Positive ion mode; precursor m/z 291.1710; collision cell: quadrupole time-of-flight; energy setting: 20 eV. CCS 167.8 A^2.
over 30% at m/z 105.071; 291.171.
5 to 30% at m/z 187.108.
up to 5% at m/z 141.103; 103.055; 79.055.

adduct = [M+H]+
neutral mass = 290.1630
candidate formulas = C13H23FN2O4 (-1.6 ppm), C16H22N2O3 (+2.3 ppm), C14H19FN6 (-6.2 ppm), C16H22F4 (-7.0 ppm); 14 CHNOPSFCl formulas within 10 ppm
formula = C16H22N2O3
fragments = 187.108 C8H15N2O3+, 141.103 C7H13N2O+, 105.071 C8H9+
smiles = C(Cc1ccccc1)OCC(=O)N1CC(C)C(C(N)=O)C1
